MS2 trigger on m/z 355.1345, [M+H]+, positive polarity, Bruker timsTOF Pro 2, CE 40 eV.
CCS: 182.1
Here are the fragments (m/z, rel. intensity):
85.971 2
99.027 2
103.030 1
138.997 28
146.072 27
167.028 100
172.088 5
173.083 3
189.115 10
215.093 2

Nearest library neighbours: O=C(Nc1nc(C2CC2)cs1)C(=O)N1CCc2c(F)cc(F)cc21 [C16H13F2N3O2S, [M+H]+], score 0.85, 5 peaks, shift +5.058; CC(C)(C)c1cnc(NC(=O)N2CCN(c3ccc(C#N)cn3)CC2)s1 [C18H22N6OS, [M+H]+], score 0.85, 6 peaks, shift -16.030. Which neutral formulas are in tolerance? C17H18N6OS (+2.7 ppm), C11H18ClF3N8 (-6.4 ppm), C21H20ClFN2 (-7.6 ppm); 87 CHNOPSFCl formulas within 10 ppm. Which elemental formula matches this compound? C17H18N6OS. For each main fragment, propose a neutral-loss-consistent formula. 189.115 C10H13N4+, 172.088 C10H10N3+, 167.028 C7H7N2OS+, 146.072 C8H8N3+, 138.997 C5H3N2OS+. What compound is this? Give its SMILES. N#Cc1ccc(N2CCN(C(=O)Nc3nc(C4CC4)cs3)CC2)nc1.
